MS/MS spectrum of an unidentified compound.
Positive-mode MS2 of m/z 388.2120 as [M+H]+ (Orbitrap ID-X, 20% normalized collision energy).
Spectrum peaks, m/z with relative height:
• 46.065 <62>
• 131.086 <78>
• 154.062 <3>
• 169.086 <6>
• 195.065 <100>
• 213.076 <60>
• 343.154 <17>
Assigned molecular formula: C22H29NO5. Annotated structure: CCC(COC(=O)c1cc(OC)c(OC)c(OC)c1)(c1ccccc1)N(C)C.
